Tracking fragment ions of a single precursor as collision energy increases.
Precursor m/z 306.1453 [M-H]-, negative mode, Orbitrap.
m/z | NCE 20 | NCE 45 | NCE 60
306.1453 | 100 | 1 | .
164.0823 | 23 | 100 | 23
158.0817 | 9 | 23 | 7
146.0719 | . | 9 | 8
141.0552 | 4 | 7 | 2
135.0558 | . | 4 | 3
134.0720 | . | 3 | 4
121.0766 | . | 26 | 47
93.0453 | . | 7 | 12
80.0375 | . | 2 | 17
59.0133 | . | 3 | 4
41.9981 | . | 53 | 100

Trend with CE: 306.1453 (C15H20N3O4-) dominant early, 41.9981 (CNO-) dominant late.
FRAGMENTS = 164.0823 C8H10N3O-; 158.0817 C7H12NO3-; 121.0766 C7H9N2-; 93.0453 C5H5N2-; 80.0375 C4H4N2-; 41.9981 CNO-
FORMULA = C15H21N3O4
SMILES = O=C(O)CC1(NC(=O)C2CCc3cncn3C2)CCCOC1
